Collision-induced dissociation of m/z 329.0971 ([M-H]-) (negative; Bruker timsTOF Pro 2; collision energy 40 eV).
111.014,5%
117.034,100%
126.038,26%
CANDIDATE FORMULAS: C17H15F5O (+0.2 ppm), C25H14O (-0.3 ppm), C17H18N2O3S (+1.7 ppm), C14H17ClF2N4O (-4.6 ppm); 74 CHNOPSFCl formulas within 10 ppm
FORMULA: C17H18N2O3S
SMILES: CC(C)c1csc(CNC(=O)c2oc3ccccc3c2CO)n1
